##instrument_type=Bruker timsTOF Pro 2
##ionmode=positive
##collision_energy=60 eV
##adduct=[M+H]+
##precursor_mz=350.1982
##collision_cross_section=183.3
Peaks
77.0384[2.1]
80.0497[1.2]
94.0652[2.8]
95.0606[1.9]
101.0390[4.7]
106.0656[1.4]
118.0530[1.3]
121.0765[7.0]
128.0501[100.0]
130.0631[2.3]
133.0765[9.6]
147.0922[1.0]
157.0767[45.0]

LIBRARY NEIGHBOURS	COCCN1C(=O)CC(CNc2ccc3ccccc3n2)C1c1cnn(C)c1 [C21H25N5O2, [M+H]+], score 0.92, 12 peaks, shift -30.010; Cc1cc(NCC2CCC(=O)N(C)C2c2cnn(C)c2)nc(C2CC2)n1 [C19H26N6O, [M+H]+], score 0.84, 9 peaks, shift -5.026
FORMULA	C20H23N5O
FRAGMENTS	157.0767 C10H9N2+, 133.0765 C8H9N2+, 128.0501 C9H6N+, 121.0765 C7H9N2+
SMILES	CN1C(=O)CCC(CNc2ccc3ccccc3n2)C1c1cnn(C)c1
NAME	(5R,6S)-1-methyl-6-(1-methyl-1H-pyrazol-4-yl)-5-{[(quinolin-2-yl)amino]methyl}piperidin-2-one
